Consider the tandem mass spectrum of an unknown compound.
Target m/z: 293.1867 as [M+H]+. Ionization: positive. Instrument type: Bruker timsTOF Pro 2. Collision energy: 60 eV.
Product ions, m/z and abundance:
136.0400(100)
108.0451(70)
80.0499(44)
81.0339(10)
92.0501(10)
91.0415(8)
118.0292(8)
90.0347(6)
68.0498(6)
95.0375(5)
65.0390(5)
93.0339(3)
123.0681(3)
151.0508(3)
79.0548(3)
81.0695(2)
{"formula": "C16H24N2O3", "smiles": "Cc1cc(=O)[nH]cc1C(=O)NCC1CCOC1C(C)(C)C"}
